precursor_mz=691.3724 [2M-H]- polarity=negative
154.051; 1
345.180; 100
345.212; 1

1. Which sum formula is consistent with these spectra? C19H26N2O4
2. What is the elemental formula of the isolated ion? C38H51N4O8-
3. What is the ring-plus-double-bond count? 8
4. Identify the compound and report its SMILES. O=C(CN1CCCC1C(=O)O)NCC1(c2ccccc2)CCOCC1
5. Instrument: Bruker timsTOF Pro 2
6. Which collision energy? 40 eV
7. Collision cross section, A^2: 265.3
